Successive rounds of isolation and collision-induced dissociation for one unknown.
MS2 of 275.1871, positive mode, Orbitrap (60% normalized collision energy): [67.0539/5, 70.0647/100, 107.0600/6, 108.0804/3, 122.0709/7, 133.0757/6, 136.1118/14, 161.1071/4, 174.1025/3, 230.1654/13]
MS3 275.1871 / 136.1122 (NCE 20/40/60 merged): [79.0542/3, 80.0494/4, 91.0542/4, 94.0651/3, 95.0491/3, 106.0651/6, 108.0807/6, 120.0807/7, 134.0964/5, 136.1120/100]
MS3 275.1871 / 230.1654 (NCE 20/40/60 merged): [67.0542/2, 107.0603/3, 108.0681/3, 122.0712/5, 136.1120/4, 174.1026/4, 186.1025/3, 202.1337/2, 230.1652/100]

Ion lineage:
C15H23N4O+, minus C6H9N3O gives C9H14N+
C15H23N4O+, minus CH3NO gives C14H20N3+
- Precursor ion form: [M+H]+
- Assigned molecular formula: C15H22N4O
- Give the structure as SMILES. NC(=O)c1cc(N2CCC(C3CCCN3)CC2)ccn1
